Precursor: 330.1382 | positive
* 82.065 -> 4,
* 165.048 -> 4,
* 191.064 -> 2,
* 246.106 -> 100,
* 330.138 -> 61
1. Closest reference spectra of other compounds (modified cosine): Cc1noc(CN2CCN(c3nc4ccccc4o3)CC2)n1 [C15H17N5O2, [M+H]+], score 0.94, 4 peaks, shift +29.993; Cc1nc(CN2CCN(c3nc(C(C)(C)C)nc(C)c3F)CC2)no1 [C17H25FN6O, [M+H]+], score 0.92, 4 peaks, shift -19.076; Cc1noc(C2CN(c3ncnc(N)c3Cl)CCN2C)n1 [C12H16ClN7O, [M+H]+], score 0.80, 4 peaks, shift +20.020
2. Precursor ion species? [M+H]+
3. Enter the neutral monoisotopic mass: 329.1310
4. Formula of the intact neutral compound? C16H19N5OS
5. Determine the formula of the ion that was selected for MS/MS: C16H20N5OS+
6. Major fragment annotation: 246.106 C13H16N3S+, 165.048 C8H9N2S+, 82.065 C5H8N+
7. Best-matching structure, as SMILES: Cc1nnc(CN2CCN(c3nc4c(C)cccc4s3)CC2)o1
8. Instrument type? Orbitrap ID-X
9. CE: 20% (normalized)
